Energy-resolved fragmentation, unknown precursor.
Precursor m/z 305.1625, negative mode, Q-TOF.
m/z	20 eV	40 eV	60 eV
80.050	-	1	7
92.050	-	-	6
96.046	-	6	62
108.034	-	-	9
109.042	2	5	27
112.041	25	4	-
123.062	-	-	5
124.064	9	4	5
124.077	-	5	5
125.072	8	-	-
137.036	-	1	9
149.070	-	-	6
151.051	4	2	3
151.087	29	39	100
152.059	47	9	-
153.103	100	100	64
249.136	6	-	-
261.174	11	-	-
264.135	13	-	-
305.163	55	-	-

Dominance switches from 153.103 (C8H13N2O-) to 151.087 (C8H11N2O-) across the collision energy range.
adduct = [M-H]-
fragments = 264.135 C13H18N3O3-; 261.174 C14H21N4O-; 153.103 C8H13N2O-; 152.059 C7H8N2O2-; 151.087 C8H11N2O-; 109.042 C5H5N2O-; 96.046 C5H6NO-
formula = C15H22N4O3
smiles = C1CC2C(=O)N(C)CC2N(C(=O)Nc2c(C)noc2CC)C1
